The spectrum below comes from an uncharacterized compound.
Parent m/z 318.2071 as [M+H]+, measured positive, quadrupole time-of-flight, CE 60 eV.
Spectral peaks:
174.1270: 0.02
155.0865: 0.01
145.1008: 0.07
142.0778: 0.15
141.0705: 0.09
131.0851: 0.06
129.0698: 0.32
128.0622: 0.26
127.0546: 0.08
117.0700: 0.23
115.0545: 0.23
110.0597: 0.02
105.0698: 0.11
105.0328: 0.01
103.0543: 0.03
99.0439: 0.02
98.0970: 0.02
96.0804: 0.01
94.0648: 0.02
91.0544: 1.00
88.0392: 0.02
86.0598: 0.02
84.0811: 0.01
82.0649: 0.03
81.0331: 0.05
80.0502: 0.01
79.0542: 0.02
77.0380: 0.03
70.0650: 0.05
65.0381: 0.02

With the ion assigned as [M+H]+, the free molecule has mass 318.2071 - 1.0073 = 317.1998.
Tolerance 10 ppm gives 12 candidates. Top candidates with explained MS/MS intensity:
C19H27NO3 +2.3 ppm, 100%
C17H24FN5 -5.5 ppm, 96%
C13H28N5O2P +5.6 ppm, 62%
C12H24FN7O2 +7.2 ppm, 62%
C14H25F2N5O -9.1 ppm, 61%
m/z 99.0439 fits C5H7O2+ from C19H27NO3 but has no sub-formula in C17H24FN5.
Preferred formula C19H27NO3 -- +2.3 ppm, RDBE 7, strongest fragment support.
Product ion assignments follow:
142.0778 C11H10+, loss of C8H18NO3
129.0698 C10H9+, loss of C9H19NO3
128.0622 C10H8+, loss of C9H20NO3
117.0700 C9H9+, loss of C10H19NO3
115.0545 C9H7+, loss of C10H21NO3
105.0698 C8H9+, loss of C11H19NO3
91.0544 C7H7+, loss of C12H21NO3; benzyl/tropylium
Formula C19H27NO3 - structure CCOC1CC(C(=O)N2CCC(c3ccccc3)C(CO)C2)C1.
